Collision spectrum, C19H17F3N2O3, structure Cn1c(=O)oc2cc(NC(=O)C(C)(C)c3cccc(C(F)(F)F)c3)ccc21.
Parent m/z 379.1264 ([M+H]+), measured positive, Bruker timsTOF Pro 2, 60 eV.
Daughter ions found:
108.045: 2
109.046: 7
121.077: 3
159.042: 100
187.074: 8
CCS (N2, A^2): 192.0
